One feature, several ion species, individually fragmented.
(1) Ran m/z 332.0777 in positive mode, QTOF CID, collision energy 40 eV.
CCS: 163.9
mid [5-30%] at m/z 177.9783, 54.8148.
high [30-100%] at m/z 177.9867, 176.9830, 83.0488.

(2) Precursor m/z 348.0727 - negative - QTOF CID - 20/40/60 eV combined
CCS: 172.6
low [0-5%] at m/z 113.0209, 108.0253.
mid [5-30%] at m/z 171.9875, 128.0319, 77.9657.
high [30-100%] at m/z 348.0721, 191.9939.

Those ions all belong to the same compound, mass 349.0810 from 332.0777 as [M+H-H2O]+; 349.0800 from 348.0727 as [M-H]-.
formula	C14H17F2NO5S
fragments	from the [M-H]- precursor, 171.9875 C6H3FNO2S-; 113.0209 C6H3F2-; 77.9657 NO2S-
smiles	O=C(O)C(CNS(=O)(=O)c1cccc(F)c1F)C1CCOCC1
